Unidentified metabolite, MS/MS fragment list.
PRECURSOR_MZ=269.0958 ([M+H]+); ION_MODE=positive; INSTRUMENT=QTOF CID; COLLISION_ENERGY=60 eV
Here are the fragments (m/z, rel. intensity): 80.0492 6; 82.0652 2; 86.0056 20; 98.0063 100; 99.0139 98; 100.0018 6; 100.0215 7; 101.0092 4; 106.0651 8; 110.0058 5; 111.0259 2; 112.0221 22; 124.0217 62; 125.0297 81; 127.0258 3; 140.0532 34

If [M+H]+ is correct, the neutral compound is 269.0958 - 1.0073 = 268.0885 Da.
Formula: C12H16N2O3S, +1.3 ppm, RDBE 6 (one of 29 candidates at 10 ppm).
Working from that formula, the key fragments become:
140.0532 C7H10NS+, loss of C5H7NO3
125.0297 C6H7NS+, loss of C6H10NO3
124.0217 C6H6NS+, loss of C6H11NO3
112.0221 C5H6NS+, loss of C7H11NO3
106.0651 C7H8N+, loss of C5H9NO3S
86.0056 C3H4NS+, loss of C9H13NO3
80.0492 C5H6N+, loss of C7H11NO3S
Substructure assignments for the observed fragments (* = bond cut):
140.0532 *C(C)(CC)c1nccs1
112.0221 *C(*)(C)c1nccs1
86.0056 *c1nccs1
Hit: 2-{[2-(1,3-thiazol-2-yl)butan-2-yl]carbamoyl}cyclopropane-1-carboxylic acid, C12H16N2O3S, C(C)(CC)(NC(=O)C1CC1C(=O)O)c1nccs1
